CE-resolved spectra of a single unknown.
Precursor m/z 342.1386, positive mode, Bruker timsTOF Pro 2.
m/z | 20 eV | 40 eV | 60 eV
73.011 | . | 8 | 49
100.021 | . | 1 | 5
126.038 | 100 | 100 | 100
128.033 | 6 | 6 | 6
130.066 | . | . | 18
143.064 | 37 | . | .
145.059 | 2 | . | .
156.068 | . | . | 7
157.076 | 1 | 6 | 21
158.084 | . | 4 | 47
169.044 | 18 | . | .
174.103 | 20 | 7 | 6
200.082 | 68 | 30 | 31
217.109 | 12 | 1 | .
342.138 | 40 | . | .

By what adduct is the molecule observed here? [M+H]+
Determine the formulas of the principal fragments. 217.109 C11H13N4O+, 200.082 C11H10N3O+, 174.103 C10H12N3+, 169.044 C7H9N2OS+, 158.084 C10H10N2+, 157.076 C10H9N2+, 143.064 C6H11N2S+, 126.038 C6H8NS+
Deduce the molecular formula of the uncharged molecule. C17H19N5OS
Deduced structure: Cc1cnc(C(C)NC(=O)NCc2cccc(-n3ccnc3)c2)s1
